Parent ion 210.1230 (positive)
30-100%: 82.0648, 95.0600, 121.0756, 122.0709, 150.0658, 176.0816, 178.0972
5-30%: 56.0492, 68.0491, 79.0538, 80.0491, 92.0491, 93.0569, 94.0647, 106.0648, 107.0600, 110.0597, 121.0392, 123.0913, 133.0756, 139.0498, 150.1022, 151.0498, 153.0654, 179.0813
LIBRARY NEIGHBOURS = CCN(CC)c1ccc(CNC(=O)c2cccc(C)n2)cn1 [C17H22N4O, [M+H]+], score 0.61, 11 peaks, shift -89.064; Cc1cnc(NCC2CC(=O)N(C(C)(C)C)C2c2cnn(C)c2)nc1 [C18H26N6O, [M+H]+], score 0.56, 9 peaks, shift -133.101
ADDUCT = [M+H]+
CANDIDATE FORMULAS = C5H16ClN7 (+0.7 ppm), C10H15N3O2 (-3.4 ppm)
FORMULA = C10H15N3O2
RDBE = 5
GROUPS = ester, methoxy, secondary amine, piperidine, imidazole
SMILES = COC(=O)c1cnc(C2CCNCC2)[nH]1
INSTRUMENT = Orbitrap ID-X
COLLISION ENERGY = 60% (normalized)
